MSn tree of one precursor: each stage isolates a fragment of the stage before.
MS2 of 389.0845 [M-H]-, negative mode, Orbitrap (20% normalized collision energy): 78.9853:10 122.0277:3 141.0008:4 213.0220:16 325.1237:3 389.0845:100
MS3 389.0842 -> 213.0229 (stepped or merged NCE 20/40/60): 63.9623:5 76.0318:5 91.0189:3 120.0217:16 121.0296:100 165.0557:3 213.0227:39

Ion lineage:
C15H21N2O6S2- -(C6H12N2O2S)-> C9H9O4S-
1. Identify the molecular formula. C15H22N2O6S2
2. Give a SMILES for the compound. CCOC(=O)c1cccc(S(=O)(=O)N2CCCC(NS(C)(=O)=O)C2)c1
